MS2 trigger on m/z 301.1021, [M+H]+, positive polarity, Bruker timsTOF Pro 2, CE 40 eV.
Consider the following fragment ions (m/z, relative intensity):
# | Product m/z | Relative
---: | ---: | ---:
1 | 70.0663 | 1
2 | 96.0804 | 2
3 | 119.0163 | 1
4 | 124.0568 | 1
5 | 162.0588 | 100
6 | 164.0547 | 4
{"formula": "C13H17FN2O3S", "rdbe": "6", "smiles": "CN(CC(=O)Nc1cccc(F)c1)C1CCS(=O)(=O)C1"}
